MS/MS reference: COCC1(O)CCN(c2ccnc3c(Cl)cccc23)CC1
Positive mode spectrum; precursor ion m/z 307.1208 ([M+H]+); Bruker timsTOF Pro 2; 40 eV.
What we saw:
{155.0615 / 4, 156.0683 / 3 (C10H8N2+), 164.0274 / 8 (C9H7ClN+), 179.0379 / 3 (C9H8ClN2+), 191.0377 / 66 (C10H8ClN2+), 205.0538 / 7 (C11H10ClN2+), 245.0854 / 6 (C14H14ClN2+), 261.0802 / 7 (C14H14ClN2O+), 279.0907 / 7 (C14H16ClN2O2+), 307.1214 / 100 (C16H20ClN2O2+)}
